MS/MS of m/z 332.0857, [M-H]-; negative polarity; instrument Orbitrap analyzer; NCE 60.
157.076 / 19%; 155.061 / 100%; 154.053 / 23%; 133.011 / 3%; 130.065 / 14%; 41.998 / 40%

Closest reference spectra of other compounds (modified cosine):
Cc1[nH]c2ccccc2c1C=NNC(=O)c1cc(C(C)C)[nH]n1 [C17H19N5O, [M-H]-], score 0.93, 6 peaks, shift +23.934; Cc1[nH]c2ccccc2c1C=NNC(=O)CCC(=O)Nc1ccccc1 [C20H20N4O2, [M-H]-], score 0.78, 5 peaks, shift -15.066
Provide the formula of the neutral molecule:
C19H15N3OS
Which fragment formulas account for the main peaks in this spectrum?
157.076 C10H9N2-; 155.061 C10H7N2-; 154.053 C10H6N2-; 130.065 C9H8N-; 41.998 CNO-
Any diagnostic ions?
41.998 = cyanate
Functional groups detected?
amide; benzene ring; indole; thiophene
Molecule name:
N'-[(2-methyl-1H-indol-3-yl)methylene]-1-benzothiophene-3-carbohydrazide
Top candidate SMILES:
c1(C(=O)NN=Cc2c(C)[nH]c3ccccc23)csc2ccccc12
